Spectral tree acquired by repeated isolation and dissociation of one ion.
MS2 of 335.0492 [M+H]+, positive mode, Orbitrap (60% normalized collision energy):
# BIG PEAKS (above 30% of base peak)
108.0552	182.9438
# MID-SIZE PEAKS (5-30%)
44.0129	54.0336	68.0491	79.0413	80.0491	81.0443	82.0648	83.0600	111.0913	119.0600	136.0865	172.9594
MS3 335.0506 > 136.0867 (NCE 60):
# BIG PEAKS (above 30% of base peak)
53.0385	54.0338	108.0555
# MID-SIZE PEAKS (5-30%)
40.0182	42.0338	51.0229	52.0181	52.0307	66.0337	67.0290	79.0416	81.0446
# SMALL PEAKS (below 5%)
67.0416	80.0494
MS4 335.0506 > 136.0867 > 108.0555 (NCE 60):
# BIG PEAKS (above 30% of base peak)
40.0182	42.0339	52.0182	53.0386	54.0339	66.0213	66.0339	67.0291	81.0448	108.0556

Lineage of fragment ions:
C14H16BrN4O+ -(C7H6BrNO)-> C7H10N3+ -(C2H4)-> C5H6N3+
Provide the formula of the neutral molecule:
C14H15BrN4O
Which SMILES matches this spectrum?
c1nn(CC)c(C)c1C=NNC(=O)c1cccc(Br)c1
